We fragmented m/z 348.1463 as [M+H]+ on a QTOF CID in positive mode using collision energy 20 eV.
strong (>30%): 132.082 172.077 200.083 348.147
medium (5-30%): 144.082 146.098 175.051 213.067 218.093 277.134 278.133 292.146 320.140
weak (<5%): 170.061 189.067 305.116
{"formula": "C19H17N5O2", "smiles": "Cc1ccc(-n2nnc(C(=O)Nc3ccc4c(c3)C(=O)NC4)c2C)cc1", "name": "5-methyl-1-(4-methylphenyl)-N-(3-oxo-2,3-dihydro-1H-isoindol-5-yl)-1H-1,2,3-triazole-4-carboxamide"}
